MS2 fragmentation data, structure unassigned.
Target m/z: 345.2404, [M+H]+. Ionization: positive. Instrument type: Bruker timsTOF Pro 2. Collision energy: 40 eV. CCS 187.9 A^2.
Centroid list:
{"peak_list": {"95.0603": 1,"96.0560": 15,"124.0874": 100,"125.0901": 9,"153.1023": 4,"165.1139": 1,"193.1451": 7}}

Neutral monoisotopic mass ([M+H]+): 345.2404 - 1.0073 = 344.2331 Da
formula_candidates=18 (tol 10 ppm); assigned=C18H28N6O; error=+1.9 ppm; rdbe=8
Observed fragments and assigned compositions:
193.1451 C10H17N4+, loss of C8H12N2O
153.1023 C8H13N2O+, loss of C10H16N4
124.0874 C6H10N3+, loss of C12H19N3O
96.0560 C4H6N3+, loss of C14H23N3O
Bond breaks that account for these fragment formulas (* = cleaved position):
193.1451 *C1CCN(Cc2nn(CC)nc2C)C1
153.1023 *Oc1ccnc(CN(C)C)c1
124.0874 *Cc1nn(CC)nc1C
It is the C18H28N6O compound drawn as CCn1nc(C)c(CN2CCC(Oc3ccnc(CN(C)C)c3)C2)n1.
